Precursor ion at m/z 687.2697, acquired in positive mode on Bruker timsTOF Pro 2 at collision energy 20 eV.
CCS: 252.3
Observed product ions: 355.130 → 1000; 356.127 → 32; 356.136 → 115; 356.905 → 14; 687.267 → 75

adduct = [2M+Na]+
formula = C17H21ClN4O
fragments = 355.130 C17H21ClN4NaO+
rdbe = 9
